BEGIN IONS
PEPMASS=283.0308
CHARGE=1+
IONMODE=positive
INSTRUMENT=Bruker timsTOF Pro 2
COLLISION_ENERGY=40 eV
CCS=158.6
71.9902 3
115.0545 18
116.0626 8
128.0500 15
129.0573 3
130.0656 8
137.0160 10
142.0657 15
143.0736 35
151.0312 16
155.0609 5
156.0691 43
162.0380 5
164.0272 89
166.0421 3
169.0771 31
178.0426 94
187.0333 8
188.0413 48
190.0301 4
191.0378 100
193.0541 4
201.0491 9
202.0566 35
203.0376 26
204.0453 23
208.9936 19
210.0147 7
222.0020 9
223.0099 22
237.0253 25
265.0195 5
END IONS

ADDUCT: [M+H]+
FORMULA: C12H11ClN2O2S
GROUPS: carboxylic acid, thioether, benzene ring, imidazole, aryl chloride
SMILES: Cc1c(Cl)cccc1-n1ccnc1SCC(=O)O
NAME: 2-{[1-(3-chloro-2-methylphenyl)-1H-imidazol-2-yl]sulfanyl}acetic acid
